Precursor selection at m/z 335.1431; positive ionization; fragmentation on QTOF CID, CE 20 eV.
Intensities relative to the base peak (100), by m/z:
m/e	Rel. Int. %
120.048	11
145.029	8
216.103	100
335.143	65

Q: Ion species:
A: [M+H]+
Q: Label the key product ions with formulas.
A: 216.103 C13H14NO2+; 145.029 C9H5O2+; 120.048 C4H10NOS+
Q: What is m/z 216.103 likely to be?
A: C13H14NO2+
Q: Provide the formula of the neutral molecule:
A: C17H22N2O3S
Q: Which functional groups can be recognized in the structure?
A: amide, tertiary amine, benzene ring, furan
Q: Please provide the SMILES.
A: CC(C)(CNC(=O)c1cc2ccccc2o1)N1CCS(=O)CC1
